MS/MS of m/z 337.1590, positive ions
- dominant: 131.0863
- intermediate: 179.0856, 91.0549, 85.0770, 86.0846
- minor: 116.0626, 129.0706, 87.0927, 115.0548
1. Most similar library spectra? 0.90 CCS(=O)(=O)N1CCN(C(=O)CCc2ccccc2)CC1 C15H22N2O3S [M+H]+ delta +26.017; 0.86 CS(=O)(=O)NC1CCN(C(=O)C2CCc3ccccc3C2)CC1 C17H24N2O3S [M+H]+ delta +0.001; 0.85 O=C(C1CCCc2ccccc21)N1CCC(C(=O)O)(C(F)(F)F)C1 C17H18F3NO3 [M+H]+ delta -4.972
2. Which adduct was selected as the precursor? [M+H]+
3. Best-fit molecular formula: C17H24N2O3S
4. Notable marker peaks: 91.0549 = benzyl/tropylium
5. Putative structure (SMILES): C(C)S(=O)(=O)N1CCN(C(=O)Cc2ccc3c(c2)CCC3)CC1
6. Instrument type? Bruker timsTOF Pro 2
7. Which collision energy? 40 eV
8. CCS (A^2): 179.1
